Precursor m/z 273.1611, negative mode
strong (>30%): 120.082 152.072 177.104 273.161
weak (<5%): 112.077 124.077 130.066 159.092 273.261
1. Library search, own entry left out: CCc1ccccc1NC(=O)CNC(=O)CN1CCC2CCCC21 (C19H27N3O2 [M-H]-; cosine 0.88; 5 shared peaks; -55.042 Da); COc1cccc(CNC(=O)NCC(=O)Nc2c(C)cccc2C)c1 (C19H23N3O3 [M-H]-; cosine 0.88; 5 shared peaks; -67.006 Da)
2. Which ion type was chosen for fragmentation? [M-H]-
3. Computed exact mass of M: 274.1681
4. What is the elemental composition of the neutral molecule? C16H22N2O2
5. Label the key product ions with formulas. 177.104 C10H13N2O-; 159.092 C10H11N2-; 152.072 C8H10NO2-; 120.082 C8H10N-
6. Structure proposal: CCc1ccccc1NC(=O)CNC(=O)C1CCCC1
7. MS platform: Bruker timsTOF Pro 2
8. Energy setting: stepped 20/40/60 eV
9. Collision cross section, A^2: 173.2
